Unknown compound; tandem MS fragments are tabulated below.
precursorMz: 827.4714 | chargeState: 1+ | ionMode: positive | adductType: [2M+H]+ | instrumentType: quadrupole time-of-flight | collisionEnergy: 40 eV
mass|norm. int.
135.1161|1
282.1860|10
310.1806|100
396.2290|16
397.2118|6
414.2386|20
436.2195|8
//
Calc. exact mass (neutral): 413.2315. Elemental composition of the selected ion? C46H63N6O8+. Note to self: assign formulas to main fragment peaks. 414.2386 C23H32N3O4+; 397.2118 C23H29N2O4+; 396.2290 C23H30N3O3+; 310.1806 C20H24NO2+; 282.1860 C19H24NO+. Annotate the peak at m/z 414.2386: C23H32N3O4+. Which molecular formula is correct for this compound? C23H31N3O4. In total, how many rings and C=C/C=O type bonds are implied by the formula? 10. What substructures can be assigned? amide, alcohol, benzene ring. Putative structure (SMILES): NC(=O)C(CO)NC(=O)C(Cc1ccccc1)NC(=O)C12CC3CC(CC(C3)C1)C2.
